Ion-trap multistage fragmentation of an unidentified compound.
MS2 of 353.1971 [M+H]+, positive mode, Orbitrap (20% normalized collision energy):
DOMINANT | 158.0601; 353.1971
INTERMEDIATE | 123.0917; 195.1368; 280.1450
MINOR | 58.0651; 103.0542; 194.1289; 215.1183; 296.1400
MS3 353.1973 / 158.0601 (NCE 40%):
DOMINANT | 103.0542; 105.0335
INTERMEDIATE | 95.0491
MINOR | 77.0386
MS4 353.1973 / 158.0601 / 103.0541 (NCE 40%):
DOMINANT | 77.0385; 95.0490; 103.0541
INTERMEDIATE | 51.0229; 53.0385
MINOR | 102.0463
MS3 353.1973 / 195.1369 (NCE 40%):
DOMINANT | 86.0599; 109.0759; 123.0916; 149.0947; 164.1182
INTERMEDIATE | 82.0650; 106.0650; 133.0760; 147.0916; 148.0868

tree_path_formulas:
C20H25N4O2+, minus C10H17N3O gives C10H8NO+, minus C2HNO gives C8H7+
formula	C20H24N4O2
smiles	Cc1nn(Cc2ncc(-c3ccccc3)o2)c(C)c1C1COCCN1C
